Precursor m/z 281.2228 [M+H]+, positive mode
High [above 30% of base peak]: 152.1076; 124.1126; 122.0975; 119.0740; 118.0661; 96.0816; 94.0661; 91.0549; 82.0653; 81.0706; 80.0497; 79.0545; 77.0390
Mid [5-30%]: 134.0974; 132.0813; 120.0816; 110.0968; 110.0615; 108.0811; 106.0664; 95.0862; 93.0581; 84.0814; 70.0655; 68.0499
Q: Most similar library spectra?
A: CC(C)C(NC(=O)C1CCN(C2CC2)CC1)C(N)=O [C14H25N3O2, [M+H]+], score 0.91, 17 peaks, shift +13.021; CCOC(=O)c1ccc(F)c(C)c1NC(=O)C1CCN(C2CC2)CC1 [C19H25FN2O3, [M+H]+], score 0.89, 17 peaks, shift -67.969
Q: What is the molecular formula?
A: C16H28N2O2
Q: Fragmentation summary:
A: 124.1126 C8H14N+, 94.0661 C6H8N+, 82.0653 C5H8N+, 80.0497 C5H6N+, 79.0545 C6H7+
Q: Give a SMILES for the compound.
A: C1(C(=O)N(C)CC2(O)CCCC2)CCN(C2CC2)CC1
Q: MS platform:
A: Bruker timsTOF Pro 2
Q: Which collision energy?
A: 60 eV
Q: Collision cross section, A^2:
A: 167.6
